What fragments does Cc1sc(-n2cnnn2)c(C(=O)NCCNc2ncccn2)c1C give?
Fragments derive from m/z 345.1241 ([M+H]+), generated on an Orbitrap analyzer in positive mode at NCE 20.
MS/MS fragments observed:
high (over 30%): [122.0712 [C6H8N3+]]
mid (5 to 30%): [165.0773 [C7H9N4O+]	153.0482	126.0372 [C6H8NS+]]
low (up to 5%): [300.0919	290.1074	274.1126	257.0858 [C13H13N4S+]	256.1196	238.1091	222.0699	179.0276]
